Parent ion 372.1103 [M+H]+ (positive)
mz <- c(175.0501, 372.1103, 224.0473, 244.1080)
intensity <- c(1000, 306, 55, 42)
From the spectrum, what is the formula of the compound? C19H18ClN3O3
Precursor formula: C19H19ClN3O3+
Tentative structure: Cn1c(=O)[nH]c2cc(C(=O)N3CCC(Oc4ccccc4Cl)C3)ccc21
Name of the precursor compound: 5-[3-(2-chlorophenoxy)pyrrolidine-1-carbonyl]-1-methyl-2,3-dihydro-1H-1,3-benzodiazol-2-one
MS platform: Orbitrap ID-X
Energy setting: 20% (normalized)
